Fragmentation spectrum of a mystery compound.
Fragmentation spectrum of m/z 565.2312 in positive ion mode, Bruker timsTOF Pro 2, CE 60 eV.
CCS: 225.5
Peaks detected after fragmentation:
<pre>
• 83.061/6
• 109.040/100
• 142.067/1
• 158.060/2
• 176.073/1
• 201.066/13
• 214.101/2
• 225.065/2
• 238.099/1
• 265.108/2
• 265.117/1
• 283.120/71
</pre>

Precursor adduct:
[2M+H]+
Neutral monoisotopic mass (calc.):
282.1117
Parent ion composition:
C30H29N8O4+
Formula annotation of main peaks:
283.120 C15H15N4O2+, 201.066 C11H9N2O2+, 109.040 C5H5N2O+, 83.061 C4H7N2+
What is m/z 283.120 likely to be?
C15H15N4O2+
Candidate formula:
C15H14N4O2
Equivalents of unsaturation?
11
Substructure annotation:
amide; benzene ring; pyrazole
What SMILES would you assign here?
Cc1ccc(-c2ncco2)cc1NC(=O)c1cnn(C)c1
